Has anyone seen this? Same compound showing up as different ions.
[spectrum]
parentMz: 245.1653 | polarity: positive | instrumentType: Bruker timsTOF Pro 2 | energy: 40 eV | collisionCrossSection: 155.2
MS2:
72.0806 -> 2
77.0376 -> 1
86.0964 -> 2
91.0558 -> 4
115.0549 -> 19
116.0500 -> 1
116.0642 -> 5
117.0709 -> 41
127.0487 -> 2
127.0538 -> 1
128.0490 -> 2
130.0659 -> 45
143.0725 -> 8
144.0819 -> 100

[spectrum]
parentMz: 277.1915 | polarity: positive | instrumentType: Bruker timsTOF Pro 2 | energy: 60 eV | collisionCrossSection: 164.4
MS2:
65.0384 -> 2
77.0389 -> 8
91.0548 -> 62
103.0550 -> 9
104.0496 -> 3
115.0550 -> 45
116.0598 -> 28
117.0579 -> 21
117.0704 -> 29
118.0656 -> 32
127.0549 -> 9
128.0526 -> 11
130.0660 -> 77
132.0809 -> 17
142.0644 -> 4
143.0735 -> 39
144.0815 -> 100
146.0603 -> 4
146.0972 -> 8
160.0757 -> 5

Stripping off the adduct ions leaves 276.1842 from 245.1653 as [M+H-CH3OH]+; 276.1842 from 277.1915 as [M+H]+.
formula: C16H24N2O2
fragments: from the [M+H]+ precursor, 144.0815 C10H10N+; 143.0735 C10H9N+; 130.0660 C9H8N+; 115.0550 C9H7+; 91.0548 C7H7+
smiles: CCN(CC)C(=O)CN1CC(OC)Cc2ccccc21
name: N,N-diethyl-2-(3-methoxy-1,2,3,4-tetrahydroquinolin-1-yl)acetamide
